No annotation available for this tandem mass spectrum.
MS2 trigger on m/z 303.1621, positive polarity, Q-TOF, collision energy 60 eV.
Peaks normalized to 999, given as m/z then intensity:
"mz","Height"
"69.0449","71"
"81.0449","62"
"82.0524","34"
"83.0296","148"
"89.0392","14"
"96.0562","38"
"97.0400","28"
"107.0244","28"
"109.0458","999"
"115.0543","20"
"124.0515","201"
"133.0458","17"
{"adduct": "[M+H]+", "precursor_ion": "C16H20FN4O+", "diagnostic_ions": "109.0458 = fluorobenzyl", "formula": "C16H19FN4O", "rdbe": "9", "smiles": "C1(C(NC(=O)Nc2cnn(C)c2)c2ccc(F)cc2)CCC1"}
